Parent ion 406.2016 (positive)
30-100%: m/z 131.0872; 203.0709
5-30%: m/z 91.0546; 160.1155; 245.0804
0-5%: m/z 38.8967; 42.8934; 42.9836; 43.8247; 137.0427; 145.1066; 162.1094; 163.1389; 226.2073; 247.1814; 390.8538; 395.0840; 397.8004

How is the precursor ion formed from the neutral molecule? [M+H]+
Neutral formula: C25H27NO4
Fragmentation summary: 203.0709 C12H11O3+, 131.0872 C10H11+, 91.0546 C7H7+
Diagnostic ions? 91.0546 = benzyl/tropylium
Structure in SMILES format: C1(N(C)C(=O)CCc2c(C)c3ccc(OC)cc3oc2=O)CCCc2ccccc21
Which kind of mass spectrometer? Bruker timsTOF Pro 2
Which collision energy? 40 eV
Collision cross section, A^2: 284.4
